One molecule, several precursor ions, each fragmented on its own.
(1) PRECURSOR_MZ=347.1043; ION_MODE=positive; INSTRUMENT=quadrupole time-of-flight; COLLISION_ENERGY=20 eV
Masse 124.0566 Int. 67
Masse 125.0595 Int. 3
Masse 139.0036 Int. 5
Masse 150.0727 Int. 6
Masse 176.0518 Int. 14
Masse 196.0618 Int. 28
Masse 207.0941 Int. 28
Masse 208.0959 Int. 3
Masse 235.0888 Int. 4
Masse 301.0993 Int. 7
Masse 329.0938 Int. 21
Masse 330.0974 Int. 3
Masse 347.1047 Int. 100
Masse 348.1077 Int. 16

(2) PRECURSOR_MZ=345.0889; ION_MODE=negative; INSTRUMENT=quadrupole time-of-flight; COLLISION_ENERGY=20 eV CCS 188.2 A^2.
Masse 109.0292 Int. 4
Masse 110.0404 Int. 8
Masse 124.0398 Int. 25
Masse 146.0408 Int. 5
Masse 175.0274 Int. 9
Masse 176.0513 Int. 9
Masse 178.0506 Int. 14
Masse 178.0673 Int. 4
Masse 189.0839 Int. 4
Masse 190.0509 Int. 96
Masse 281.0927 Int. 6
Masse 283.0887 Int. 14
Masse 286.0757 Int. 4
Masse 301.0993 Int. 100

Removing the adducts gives 346.0970 from 347.1043 as [M+H]+; 346.0962 from 345.0889 as [M-H]-.
- Which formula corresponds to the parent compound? C17H15FN2O5
- Give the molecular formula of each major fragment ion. from the [M-H]- precursor, 301.0993 C16H14FN2O3-, 283.0887 C16H12FN2O2-, 190.0509 C10H8NO3-, 178.0506 C9H8NO3-, 124.0398 C6H6NO2-
- Give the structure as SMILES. CN(C(=O)c1ccc(C(=O)O)o1)C1CCN(c2ccccc2F)C1=O
